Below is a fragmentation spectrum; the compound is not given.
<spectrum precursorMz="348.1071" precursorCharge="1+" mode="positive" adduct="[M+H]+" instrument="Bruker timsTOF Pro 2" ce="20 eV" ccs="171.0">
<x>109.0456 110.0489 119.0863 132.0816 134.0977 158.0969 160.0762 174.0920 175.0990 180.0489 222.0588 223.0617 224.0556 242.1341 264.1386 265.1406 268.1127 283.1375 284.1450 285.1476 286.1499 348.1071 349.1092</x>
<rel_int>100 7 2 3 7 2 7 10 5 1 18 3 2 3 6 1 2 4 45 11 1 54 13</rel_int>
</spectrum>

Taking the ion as [M+H]+, the neutral mass is 348.1071 - 1.0073 = 347.0998 Da.
My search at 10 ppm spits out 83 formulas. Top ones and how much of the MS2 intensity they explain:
C15H19F2NO4S -1.3 ppm, 87%
C18H18FNO3S +2.0 ppm, 87%
C8H16F3N7O3S +3.1 ppm, 89%
C8H19F2N7O2S2 -3.3 ppm, 88%
Both C18H18FNO3S and C8H16F3N7O3S account for the product ions equally. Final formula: C18H18FNO3S (+2.0 ppm, RDBE 10).
Explained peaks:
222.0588 C11H12NO2S+, loss of C7H7FO
175.0990 C11H13NO+, loss of C7H6FO2S
160.0762 C10H10NO+, loss of C8H9FO2S
109.0456 C7H6F+, loss of C11H13NO3S; fluorobenzyl
Verdict: 2-[(2-fluorophenyl)methanesulfonyl]-1-(1,2,3,4-tetrahydroisoquinolin-2-yl)ethan-1-one, formula C18H18FNO3S, SMILES O=C(CS(=O)(=O)Cc1ccccc1F)N1CCc2ccccc2C1.
